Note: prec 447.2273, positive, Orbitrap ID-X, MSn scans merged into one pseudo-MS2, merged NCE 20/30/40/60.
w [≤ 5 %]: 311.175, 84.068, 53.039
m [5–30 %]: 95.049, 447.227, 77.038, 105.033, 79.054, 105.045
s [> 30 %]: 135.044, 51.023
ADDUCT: [M+H]+
NEUTRAL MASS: 446.2206
PRECURSOR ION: C27H31N2O4+
FRAGMENTS: 311.175 C19H23N2O2+; 135.044 C8H7O2+; 105.033 C7H5O+; 95.049 C6H7O+; 84.068 C4H8N2+; 79.054 C6H7+; 77.038 C6H5+; 51.023 C4H3+
DIAGNOSTIC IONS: 135.044 = methylenedioxybenzyl or methoxybenzoyl, 77.038 = phenyl
FORMULA: C27H30N2O4
RDBE: 14
GROUPS: alcohol; tertiary amine; benzene ring; piperazine
SMILES: OC(COc1ccc(-c2ccccc2)cc1)CN1CCN(Cc2ccc3c(c2)OCO3)CC1
